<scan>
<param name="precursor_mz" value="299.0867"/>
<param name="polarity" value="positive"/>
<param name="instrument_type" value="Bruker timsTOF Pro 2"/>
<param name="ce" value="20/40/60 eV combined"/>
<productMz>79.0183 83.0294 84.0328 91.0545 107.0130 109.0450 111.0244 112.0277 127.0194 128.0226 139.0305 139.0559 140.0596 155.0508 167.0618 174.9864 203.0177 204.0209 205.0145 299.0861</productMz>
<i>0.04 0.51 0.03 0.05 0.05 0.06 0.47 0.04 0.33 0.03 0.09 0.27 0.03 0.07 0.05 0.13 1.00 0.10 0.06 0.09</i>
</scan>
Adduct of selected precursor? [M+H]+. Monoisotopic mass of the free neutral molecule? 298.0787. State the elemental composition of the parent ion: C13H16FN2O3S+. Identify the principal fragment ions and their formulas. 203.0177 C8H8FO3S+, 174.9864 C6H4FO3S+, 139.0559 C8H8FO+, 111.0244 C6H4FO+, 109.0450 C7H6F+, 91.0545 C7H7+, 83.0294 C5H4F+. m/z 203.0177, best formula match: C8H8FO3S+. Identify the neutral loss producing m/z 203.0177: C5H8N2. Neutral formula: C13H15FN2O3S. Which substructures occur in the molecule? benzene ring; pyrazole; aryl fluoride. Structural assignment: CCOc1cc(S(=O)(=O)n2nc(C)cc2C)ccc1F.
